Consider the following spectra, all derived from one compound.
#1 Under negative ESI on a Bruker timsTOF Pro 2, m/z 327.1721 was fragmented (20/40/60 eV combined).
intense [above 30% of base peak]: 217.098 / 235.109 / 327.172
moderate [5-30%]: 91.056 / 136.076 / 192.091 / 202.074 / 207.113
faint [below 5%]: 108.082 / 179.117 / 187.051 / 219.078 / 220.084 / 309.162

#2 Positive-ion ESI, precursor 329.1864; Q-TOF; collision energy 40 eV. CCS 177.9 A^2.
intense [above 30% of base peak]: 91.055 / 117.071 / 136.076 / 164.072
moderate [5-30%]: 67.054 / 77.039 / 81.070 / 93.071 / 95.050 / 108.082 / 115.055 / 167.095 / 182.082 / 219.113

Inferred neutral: 328.1794 from 327.1721 as [M-H]-, 328.1791 from 329.1864 as [M+H]+
1. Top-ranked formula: C19H24N2O3
2. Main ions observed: from the [M+H]+ precursor, 164.072 C9H10NO2+; 136.076 C8H10NO+; 117.071 C9H9+; 93.071 C7H9+; 91.055 C7H7+
3. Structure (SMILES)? CC(C)c1cc(C(=O)N(C)CC(O)Cc2ccccc2)cc(O)n1
